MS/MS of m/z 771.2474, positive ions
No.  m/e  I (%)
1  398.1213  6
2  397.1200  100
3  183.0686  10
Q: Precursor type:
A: [2M+Na]+
Q: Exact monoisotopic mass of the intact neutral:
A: 374.1300
Q: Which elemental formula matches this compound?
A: C19H22N2O4S
Q: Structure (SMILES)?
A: COc1ccccc1N1CCC(NS(=O)(=O)c2ccc3c(c2)CCO3)C1
Q: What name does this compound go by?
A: N-[1-(2-methoxyphenyl)pyrrolidin-3-yl]-2,3-dihydro-1-benzofuran-5-sulfonamide
Q: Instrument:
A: Bruker timsTOF Pro 2
Q: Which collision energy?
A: stepped 20/40/60 eV
Q: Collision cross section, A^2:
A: 264.6
